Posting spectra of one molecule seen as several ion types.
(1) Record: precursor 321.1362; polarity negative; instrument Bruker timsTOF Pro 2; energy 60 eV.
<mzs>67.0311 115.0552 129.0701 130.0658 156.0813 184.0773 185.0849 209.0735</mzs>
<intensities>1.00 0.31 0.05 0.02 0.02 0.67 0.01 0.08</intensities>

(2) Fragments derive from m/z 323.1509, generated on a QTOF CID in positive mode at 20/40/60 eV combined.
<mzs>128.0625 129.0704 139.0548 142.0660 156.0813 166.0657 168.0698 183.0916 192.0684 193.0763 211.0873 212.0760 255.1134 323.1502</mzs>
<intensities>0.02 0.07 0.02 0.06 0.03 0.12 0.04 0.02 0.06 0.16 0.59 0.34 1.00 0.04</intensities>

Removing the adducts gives 322.1435 from 321.1362 as [M-H]-; 322.1436 from 323.1509 as [M+H]+.
Which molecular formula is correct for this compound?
C18H18N4O2
Fragment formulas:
from the [M+H]+ precursor, 255.1134 C15H15N2O2+; 211.0873 C13H11N2O+; 193.0763 C13H9N2+; 166.0657 C12H8N+; 142.0660 C10H8N+
Assigned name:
N-[2-(1H-imidazol-1-yl)ethyl]-6-(3-methylphenyl)-2-oxo-1,2-dihydropyridine-3-carboxamide
Output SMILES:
Cc1cccc(-c2ccc(C(=O)NCCn3ccnc3)c(=O)[nH]2)c1
